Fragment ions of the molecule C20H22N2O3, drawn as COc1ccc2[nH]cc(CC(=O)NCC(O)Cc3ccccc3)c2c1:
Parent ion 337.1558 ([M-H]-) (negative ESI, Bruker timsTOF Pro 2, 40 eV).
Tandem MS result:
84.010 15 C3H2NO2-
91.056 13 C7H7-
131.037 6 C8H5NO-
144.045 28 C9H6NO-
145.053 79 C9H7NO-
158.061 7 C10H8NO-
186.055 12 C11H8NO2-
187.053 3
212.057 3 C12H8N2O2-
230.070 100 C12H10N2O3-
245.094 24 C13H13N2O3-
304.119 2 C19H16N2O2-
